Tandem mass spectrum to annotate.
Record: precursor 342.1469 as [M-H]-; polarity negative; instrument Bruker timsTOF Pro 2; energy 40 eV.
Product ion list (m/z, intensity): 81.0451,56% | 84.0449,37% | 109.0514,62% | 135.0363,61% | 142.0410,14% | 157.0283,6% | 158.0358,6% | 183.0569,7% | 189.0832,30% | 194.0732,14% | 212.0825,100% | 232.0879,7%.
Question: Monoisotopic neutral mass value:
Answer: 343.1557
Question: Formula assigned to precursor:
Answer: C16H17FN7O-
Question: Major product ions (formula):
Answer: 212.0825 C12H10N3O-, 135.0363 C7H4FN2-, 109.0514 C4H5N4-
Question: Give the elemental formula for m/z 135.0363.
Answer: C7H4FN2-
Question: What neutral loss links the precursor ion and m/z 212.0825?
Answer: C4H7FN4
Question: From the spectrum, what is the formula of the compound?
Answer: C16H18FN7O
Question: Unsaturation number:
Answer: 11
Question: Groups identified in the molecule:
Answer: amide, aniline nitrogen, nitrile, benzene ring, pyrrolidine, aryl fluoride
Question: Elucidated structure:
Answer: CC(C)(NC(=O)C1CCN(c2ccc(C#N)cc2F)C1)c1nnn[nH]1
